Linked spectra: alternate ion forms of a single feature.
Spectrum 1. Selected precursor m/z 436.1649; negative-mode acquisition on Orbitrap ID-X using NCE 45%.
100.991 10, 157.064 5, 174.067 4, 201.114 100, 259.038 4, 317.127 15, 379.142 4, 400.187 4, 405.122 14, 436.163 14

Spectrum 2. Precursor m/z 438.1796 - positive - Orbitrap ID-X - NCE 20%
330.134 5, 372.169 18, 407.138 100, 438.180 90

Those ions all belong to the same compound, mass 437.1722 from 436.1649 as [M-H]-, 437.1723 from 438.1796 as [M+H]+.
Question: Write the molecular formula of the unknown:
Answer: C22H24ClN7O
Question: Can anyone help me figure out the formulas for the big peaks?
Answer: from the [M+H]+ precursor, 407.138 C21H20ClN6O+; 330.134 C19H16N5O+
Question: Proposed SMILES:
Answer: CNC(=O)c1ccccc1Nc1nc(Nc2ccc(N3CCNCC3)cc2)ncc1Cl
